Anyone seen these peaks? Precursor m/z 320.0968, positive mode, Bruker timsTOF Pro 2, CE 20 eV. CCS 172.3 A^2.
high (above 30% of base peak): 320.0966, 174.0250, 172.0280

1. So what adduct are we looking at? [M+H]+
2. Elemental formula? C16H15ClFN3O
3. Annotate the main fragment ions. 172.0280 C6H7ClN3O+
4. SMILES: Cn1ncc(N2CC=C(c3ccc(F)cc3)CC2)c(Cl)c1=O
